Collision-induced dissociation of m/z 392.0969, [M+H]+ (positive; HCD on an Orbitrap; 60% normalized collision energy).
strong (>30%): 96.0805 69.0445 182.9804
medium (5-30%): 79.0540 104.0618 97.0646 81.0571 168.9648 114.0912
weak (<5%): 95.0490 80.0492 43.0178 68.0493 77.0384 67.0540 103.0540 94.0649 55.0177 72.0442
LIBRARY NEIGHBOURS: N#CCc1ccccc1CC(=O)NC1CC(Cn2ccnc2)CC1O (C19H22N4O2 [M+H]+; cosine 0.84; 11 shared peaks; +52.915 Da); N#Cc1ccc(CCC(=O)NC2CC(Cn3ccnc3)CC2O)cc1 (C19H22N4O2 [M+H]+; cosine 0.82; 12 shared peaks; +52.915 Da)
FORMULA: C18H22BrN3O2
FRAGMENTS: 182.9804 C8H8Br+, 168.9648 C7H6Br+, 104.0618 C8H8+, 97.0646 C6H9O+, 96.0805 C6H10N+, 81.0571 C5H7N+, 79.0540 C6H7+, 69.0445 C3H5N2+
SMILES: O=C(CCc1cccc(Br)c1)NC1CC(Cn2ccnc2)CC1O
